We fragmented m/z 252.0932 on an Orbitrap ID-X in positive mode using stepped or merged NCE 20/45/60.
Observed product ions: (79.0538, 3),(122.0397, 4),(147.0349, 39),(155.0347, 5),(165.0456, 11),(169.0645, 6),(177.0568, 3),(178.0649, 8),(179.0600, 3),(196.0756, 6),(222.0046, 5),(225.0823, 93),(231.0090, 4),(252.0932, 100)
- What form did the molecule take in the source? [M+H-H2O]+
- Which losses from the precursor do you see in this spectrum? CHN (hydrogen cyanide) to 225.0823
- Formula: C15H12FN3O
- Compound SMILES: NC1N=C(c2ccccc2)c2cccc(F)c2NC1=O
